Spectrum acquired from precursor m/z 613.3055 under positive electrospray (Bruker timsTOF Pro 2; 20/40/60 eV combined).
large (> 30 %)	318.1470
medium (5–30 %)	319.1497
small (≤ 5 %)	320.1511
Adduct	[2M+Na]+
Neutral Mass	295.1572
Formula	C19H21NO2
Precursor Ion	C38H42N2NaO4+
Fragments	318.1470 C19H21NNaO2+
